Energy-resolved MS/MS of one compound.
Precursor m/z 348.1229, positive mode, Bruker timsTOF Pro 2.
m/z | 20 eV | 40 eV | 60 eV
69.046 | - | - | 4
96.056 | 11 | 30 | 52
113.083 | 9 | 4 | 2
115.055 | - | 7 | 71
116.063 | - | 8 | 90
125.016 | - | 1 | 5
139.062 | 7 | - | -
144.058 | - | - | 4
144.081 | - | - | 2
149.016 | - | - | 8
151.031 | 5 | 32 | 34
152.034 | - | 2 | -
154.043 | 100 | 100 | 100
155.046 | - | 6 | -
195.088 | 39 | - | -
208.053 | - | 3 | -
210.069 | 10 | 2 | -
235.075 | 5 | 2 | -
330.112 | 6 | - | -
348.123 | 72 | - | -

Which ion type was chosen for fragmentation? [M+H]+. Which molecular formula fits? C16H18ClN5O2. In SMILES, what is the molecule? CN1C(=O)CC(C(=O)NCc2ncn(C)n2)C1c1cccc(Cl)c1.
